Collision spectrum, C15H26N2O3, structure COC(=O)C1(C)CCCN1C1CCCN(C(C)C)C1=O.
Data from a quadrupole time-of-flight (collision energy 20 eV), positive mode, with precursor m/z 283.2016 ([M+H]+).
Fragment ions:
strong (>30%): 223.181 283.202
medium (5-30%): 112.113 196.134 255.207
weak (<5%): 114.129
